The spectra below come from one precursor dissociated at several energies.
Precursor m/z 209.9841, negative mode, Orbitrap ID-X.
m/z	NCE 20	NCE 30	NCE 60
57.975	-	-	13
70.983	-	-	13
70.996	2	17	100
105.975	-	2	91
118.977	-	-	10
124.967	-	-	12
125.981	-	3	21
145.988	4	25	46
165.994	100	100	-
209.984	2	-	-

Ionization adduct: [M-H]-
Identify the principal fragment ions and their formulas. 165.994 C5H3F3NS-, 145.988 C5H2F2NS-, 125.981 C5HFNS-, 118.977 C4HF2S-, 105.975 C5NS-
Suggest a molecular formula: C6H4F3NO2S
Any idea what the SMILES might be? O=C(O)Cc1nc(C(F)(F)F)cs1
